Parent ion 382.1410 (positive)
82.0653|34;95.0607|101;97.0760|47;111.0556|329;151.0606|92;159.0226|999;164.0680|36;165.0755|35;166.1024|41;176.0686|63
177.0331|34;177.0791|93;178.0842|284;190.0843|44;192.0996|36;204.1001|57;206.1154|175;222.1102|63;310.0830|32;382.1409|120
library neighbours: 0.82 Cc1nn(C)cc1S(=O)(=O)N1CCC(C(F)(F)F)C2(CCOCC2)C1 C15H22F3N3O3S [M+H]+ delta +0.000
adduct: [M+H]+
formula: C15H22F3N3O3S
smiles: C1COCCC12CN(S(=O)(=O)c1c(C)cnn1C)CCC2C(F)(F)F
instrument: Bruker timsTOF Pro 2
collision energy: 40 eV
ccs: 181.7
